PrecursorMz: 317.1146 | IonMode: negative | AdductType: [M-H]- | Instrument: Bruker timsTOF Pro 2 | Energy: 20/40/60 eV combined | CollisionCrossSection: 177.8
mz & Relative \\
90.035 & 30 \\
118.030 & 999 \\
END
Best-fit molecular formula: C16H18N2O5
Identify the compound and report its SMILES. C1COCCC1N(CC(=O)O)C(=O)COc1ccc(C#N)cc1
